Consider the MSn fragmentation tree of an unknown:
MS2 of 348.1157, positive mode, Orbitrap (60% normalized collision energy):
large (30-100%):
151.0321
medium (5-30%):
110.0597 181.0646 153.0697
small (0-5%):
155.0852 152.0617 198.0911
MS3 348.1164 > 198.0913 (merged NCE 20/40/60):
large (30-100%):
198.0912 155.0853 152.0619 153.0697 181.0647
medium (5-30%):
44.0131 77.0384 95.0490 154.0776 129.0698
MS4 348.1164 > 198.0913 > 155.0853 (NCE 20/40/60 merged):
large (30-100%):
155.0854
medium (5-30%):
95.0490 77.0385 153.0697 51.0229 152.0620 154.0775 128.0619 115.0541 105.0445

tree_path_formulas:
C20H18N3OS+ -(C7H6N2S)-> C13H12NO+ -(CHNO)-> C12H11+
ADDUCT	[M+H]+
FORMULA	C20H17N3OS
SMILES	Cc1ccnc(NC(=S)NC(=O)c2ccc(-c3ccccc3)cc2)c1
